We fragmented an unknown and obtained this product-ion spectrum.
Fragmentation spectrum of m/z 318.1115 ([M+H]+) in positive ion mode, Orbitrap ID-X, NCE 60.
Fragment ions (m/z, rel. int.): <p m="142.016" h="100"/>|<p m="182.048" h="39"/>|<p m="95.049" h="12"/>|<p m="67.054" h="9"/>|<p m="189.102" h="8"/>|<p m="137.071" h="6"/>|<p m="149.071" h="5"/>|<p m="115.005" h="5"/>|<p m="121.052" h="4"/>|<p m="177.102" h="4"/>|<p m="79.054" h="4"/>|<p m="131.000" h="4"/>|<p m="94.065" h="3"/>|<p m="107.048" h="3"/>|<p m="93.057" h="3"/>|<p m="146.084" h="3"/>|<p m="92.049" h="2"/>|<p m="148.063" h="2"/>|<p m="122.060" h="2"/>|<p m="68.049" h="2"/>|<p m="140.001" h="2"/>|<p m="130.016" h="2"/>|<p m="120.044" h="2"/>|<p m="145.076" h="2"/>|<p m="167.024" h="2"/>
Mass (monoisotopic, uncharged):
317.1043
Which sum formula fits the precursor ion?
C15H17ClN5O+
Fragment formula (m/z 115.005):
C4H4ClN2+
Which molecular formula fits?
C15H16ClN5O
Functional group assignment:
pyrimidine, aryl chloride
Structure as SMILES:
O=c1ccc(C2CC2)nn1CC1CN(c2ncc(Cl)cn2)C1
